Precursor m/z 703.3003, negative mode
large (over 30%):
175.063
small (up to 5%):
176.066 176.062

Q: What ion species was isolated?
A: [2M-H]-
Q: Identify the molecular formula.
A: C19H20N4O3
Q: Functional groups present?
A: carboxylic acid, amide, benzene ring
Q: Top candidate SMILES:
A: CCC(CNC(=O)c1ccc2c(c1)nnn2C)(C(=O)O)c1ccccc1
Q: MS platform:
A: Bruker timsTOF Pro 2
Q: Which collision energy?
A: 60 eV
Q: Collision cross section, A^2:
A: 251.5
